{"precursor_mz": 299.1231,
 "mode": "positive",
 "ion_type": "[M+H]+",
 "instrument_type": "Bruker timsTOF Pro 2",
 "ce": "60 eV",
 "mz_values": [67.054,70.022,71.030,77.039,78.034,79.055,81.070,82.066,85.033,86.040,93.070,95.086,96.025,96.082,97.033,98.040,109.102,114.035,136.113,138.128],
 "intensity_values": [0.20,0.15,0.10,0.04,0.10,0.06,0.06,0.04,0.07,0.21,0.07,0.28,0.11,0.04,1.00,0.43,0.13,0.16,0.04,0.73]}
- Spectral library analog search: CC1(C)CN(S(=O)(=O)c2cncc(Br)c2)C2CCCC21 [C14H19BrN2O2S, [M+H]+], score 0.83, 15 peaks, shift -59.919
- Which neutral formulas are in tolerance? C13H18N2O6 (-2.2 ppm), C14H19FN2O2S (+2.3 ppm), C9H20ClFN6S (+5.2 ppm), C8H20Cl2N8 (-10.0 ppm); 36 CHNOPSFCl formulas within 10 ppm
- Which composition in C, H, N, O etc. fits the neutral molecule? C14H19FN2O2S
- Determine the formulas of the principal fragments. 138.128 C9H16N+, 98.040 C5H5FN+, 95.086 C7H11+
- If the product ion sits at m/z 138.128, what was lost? C5H4FNO2S
- Which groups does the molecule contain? sulfonamide, pyridine, pyrrolidine, aryl fluoride
- Deduced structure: C1CN(S(=O)(=O)c2cncc(F)c2)CC12CCCCC2
